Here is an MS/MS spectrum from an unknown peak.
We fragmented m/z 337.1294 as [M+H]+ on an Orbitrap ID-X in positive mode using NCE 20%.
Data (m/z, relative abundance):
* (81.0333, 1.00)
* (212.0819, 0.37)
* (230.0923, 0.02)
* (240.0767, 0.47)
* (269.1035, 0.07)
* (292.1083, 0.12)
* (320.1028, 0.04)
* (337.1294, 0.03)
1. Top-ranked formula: C18H16N4O3
2. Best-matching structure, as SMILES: Cc1nnc(-c2cc3ccccc3n2CC(=O)NCc2ccco2)o1
